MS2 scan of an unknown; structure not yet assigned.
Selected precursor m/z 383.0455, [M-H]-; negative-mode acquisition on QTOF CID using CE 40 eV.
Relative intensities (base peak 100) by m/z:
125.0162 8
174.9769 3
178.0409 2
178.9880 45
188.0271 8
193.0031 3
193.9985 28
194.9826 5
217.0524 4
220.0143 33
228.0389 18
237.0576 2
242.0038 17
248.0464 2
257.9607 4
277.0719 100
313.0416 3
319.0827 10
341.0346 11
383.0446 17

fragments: 341.0346 C12H13ClF3N2O2S-; 313.0416 C13H14ClN2O3S-; 257.9607 C7H4ClF3NO2S-; 242.0038 C10H9ClNO2S-; 178.9880 C7H3ClF3-
formula: C14H16ClF3N2O3S
name: N-(1-acetylpiperidin-4-yl)-4-chloro-2-(trifluoromethyl)benzene-1-sulfonamide
smiles: CC(=O)N1CCC(NS(=O)(=O)c2ccc(Cl)cc2C(F)(F)F)CC1
